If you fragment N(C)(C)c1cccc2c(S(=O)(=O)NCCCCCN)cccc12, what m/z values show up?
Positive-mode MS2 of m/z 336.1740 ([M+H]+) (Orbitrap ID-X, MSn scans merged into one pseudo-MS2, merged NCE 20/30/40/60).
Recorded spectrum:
Dominant (above 30% of base peak) | 154.065 [C11H8N+]; 170.097 [C12H12N+]
Intermediate (5-30%) | 42.034 [C2H4N+]; 86.096 [C5H12N+]; 95.049; 102.046; 115.054; 127.054 [C10H7+]; 128.062 [C10H8+]; 129.070 [C10H9+]; 130.065; 131.073; 140.050; 145.065; 155.060; 155.073 [C11H9N+]; 168.081 [C12H10N+]; 186.091; 234.059 [C12H12NO2S+]; 336.174 [C17H26N3O2S+]
